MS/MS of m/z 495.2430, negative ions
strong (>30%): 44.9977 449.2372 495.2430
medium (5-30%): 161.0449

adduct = [M+HCOO]-
neutral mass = 450.2465
candidate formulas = C25H38O5S (+1.8 ppm), C21H38O10 (-3.8 ppm), C16H29F3N10O2 (+4.6 ppm); 61 CHNOPSFCl formulas within 5 ppm
formula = C21H38O10
precursor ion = C22H39O12-
np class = Terpenoids > Sesquiterpenoids
groups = alcohol; glycoside
smiles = CC(C)(OC1OC(CO)C(O)C(O)C1O)C1CCC(O)(CO)C2CC(O)C(C)(O)C2C1
name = Atractyloside B
main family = Asteraceae
instrument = Orbitrap ID-X
collision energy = NCE 20%
